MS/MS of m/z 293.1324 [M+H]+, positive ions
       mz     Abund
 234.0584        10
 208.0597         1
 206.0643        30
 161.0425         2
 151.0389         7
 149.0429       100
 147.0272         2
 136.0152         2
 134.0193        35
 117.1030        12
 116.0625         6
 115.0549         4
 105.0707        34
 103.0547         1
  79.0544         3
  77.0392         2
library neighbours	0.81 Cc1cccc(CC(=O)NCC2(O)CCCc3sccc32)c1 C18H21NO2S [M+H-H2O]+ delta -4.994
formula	C15H20N2O2S
groups	amide; thioether; benzene ring
smiles	Cc1ccc2c(c1)SC(C(=O)NCC(=O)NC(C)C)C2
instrument	Bruker timsTOF Pro 2
collision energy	stepped 20/40/60 eV
ccs	172.1
